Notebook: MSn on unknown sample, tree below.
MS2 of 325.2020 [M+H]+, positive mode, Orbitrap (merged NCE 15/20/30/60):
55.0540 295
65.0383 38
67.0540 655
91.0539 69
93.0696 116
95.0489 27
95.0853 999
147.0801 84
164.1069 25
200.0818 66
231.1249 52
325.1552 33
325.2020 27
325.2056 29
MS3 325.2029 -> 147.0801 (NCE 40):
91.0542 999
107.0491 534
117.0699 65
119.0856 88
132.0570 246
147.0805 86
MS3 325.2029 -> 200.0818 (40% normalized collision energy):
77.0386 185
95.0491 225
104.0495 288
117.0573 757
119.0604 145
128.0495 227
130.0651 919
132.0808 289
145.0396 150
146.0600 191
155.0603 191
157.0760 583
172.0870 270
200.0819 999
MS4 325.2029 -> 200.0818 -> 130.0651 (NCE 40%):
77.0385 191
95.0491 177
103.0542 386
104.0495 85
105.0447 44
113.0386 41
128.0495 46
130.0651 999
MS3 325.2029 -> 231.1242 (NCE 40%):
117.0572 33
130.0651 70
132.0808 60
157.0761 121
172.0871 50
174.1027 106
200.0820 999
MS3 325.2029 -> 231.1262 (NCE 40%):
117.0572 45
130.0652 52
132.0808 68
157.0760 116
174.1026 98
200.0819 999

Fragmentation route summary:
C19H25N4O+ -(C8H15N)-> C11H10N3O+
C19H25N4O+ -(C7H10)-> C12H15N4O+
Formula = C19H24N4O
Smiles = Cc1cn(-c2ccccc2)nc1NC(=O)N(C)C(C1CC1)C1CC1
